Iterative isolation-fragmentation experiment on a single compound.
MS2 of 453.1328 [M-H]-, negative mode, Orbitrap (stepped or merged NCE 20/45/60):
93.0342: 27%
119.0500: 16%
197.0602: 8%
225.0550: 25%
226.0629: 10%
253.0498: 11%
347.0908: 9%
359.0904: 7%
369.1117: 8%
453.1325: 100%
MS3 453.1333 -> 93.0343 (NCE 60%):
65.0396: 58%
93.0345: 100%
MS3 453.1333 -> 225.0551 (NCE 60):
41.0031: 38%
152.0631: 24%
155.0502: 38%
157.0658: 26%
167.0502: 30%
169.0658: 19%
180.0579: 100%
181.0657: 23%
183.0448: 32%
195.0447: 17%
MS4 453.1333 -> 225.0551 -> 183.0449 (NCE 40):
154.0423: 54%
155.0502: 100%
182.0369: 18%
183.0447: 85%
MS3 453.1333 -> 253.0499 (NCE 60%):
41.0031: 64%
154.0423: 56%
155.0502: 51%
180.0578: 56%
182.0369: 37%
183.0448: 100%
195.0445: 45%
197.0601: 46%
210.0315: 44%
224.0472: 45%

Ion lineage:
C28H21O6- -(C22H16O5)-> C6H5O-
C28H21O6- -(C14H12O3)-> C14H9O3- -(C2H2O)-> C12H7O2-
C28H21O6- -(C13H12O2)-> C15H9O4-
Based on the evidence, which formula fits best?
C28H22O6
Inferred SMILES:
Oc1ccc(C=Cc2cc(O)cc3c2C(c2cc(O)cc(O)c2)C(c2ccc(O)cc2)O3)cc1
State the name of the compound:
Epsilon-viniferin
Where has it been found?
Vitis vinifera, Gnetum parvifolium, among others
